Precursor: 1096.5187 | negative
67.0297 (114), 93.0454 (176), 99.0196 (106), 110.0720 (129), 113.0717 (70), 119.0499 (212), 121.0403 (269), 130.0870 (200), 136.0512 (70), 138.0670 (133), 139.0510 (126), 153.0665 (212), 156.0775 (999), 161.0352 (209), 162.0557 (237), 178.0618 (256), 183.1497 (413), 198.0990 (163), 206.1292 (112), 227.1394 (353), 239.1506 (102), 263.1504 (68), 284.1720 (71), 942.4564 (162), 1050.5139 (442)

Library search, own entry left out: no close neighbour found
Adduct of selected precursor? [M+HCOO]-
Candidate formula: C52H69N13O11
Calc. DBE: 25
Compound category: Carboxylic acids and derivatives / Amino acids, peptides, and analogues
Structure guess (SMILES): CCC(C)C(NC(=O)C1CCCN1C(=O)C(Cc1cnc[nH]1)NC(=O)C(CCCCNC(=O)C(CCCN=C(N)N)NC(=O)OCc1ccccc1)NC(=O)C(Cc1ccc(O)cc1)NC(=O)c1cccnc1)C(=O)O
Instrument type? Orbitrap ID-X
CE: stepped or merged NCE 15/20/60
